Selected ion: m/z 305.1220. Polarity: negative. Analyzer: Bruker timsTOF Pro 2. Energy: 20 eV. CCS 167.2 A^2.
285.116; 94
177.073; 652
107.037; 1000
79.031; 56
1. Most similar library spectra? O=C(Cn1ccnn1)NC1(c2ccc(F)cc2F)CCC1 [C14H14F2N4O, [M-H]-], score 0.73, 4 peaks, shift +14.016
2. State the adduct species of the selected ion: [M-H]-
3. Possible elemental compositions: C15H16F2N4O (+0.2 ppm), C8H13F3N10 (+5.2 ppm), C14H21ClF2N2O (-5.8 ppm), C14H24Cl2N2O (+8.8 ppm), C15H21F3OS (+9.0 ppm); 38 CHNOPSFCl formulas within 10 ppm
4. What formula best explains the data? C15H16F2N4O
5. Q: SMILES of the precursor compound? O=C(Cn1ccnn1)NC1(c2ccc(F)cc2F)CCCC1
